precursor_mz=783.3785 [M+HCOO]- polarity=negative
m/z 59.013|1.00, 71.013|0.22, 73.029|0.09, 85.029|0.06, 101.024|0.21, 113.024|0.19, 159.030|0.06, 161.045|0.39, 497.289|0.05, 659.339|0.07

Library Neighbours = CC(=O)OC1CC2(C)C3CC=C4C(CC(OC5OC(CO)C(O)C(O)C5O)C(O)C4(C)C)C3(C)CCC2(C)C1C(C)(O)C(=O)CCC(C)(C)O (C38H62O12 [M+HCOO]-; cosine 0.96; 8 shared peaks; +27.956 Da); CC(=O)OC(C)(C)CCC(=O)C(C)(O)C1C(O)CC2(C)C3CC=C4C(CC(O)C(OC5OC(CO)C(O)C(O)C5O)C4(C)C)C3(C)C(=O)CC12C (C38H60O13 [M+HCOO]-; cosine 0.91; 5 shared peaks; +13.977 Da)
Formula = C38H58O14
Fragments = 161.045 C6H9O5-; 113.024 C5H5O3-; 101.024 C4H5O3-; 71.013 C3H3O2-; 59.013 C2H3O2-
Class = Steroid lactones
Np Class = Terpenoids > Steroids > Cardenolides
Name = Urechitoxin
Smiles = C1CC(OC2CC(OC)C(OC3OC(CO)C(O)C(O)C3O)C(C)O2)CC2CCC3C(CCC4(C)C(C5=CC(=O)OC5)C(OC(C)=O)CC34O)C12C
Reported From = Pentalinon luteum, Nerium oleander
Instrument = Orbitrap ID-X
Collision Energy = NCE 20/30/60 merged
